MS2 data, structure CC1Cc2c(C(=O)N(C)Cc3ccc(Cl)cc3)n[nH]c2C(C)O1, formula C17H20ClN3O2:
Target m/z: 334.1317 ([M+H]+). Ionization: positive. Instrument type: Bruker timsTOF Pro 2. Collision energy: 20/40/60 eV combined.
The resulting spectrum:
<mz>89.0394 99.0005 125.0160 177.0671 179.0826 208.1092 277.1110 334.1328</mz>
<RelativeIntensity>0.06 0.04 1.00 0.04 0.02 0.03 0.03 0.07</RelativeIntensity>
<ann>"C7H5+" "" "C7H6Cl+" "" "" "" "" "C17H21ClN3O2+"</ann>
